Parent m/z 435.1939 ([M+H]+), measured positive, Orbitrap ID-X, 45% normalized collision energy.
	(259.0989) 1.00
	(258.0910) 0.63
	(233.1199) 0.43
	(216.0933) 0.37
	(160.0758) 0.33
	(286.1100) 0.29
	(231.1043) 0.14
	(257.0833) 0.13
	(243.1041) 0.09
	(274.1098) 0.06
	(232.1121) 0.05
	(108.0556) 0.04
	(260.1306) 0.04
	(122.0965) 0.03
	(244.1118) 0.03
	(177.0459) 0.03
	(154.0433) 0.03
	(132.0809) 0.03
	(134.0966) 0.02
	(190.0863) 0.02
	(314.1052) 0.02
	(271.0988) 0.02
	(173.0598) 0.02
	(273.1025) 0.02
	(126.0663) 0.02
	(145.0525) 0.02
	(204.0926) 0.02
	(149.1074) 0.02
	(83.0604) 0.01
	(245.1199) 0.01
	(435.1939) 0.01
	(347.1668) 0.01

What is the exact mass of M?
434.1867
Formulas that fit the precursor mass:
C23H23FN6O2 (-0.1 ppm), C18H34F3O4PS (-0.3 ppm), C19H32Cl2F4N2 (-2.9 ppm), C28H28F2S (-3.1 ppm); 90 CHNOPSFCl formulas within 5 ppm
State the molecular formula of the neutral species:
C23H23FN6O2
Interpreted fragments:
286.1100 C14H13FN5O+, 257.0833 C13H10FN4O+, 160.0758 C10H10NO+
How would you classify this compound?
Triazoles
Tentative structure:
CCc1ccc(NC(=O)Cn2nc3cc(C)nc(Nc4ccc(F)c(C)c4)n3c2=O)cc1
